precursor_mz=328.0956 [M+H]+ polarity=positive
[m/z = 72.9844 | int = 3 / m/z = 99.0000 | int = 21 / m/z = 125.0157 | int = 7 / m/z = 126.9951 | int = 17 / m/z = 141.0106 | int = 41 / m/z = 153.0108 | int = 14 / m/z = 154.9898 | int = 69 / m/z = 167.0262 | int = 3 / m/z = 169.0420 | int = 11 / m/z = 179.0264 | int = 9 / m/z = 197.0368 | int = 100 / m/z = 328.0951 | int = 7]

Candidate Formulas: C15H18ClNO5 (+3.0 ppm), C13H14F5NO3 (-3.2 ppm), C17H9N7O (+4.5 ppm), C9H10F5N7O (+5.0 ppm), C11H20ClFN3O3P (-9.7 ppm); 65 CHNOPSFCl formulas within 10 ppm
Formula: C15H18ClNO5
Smiles: CCCOc1ccc(Cl)cc1C(=O)N1CCOC(C(=O)O)C1
Instrument: Bruker timsTOF Pro 2
Collision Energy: 20/40/60 eV combined
Ccs: 171.0
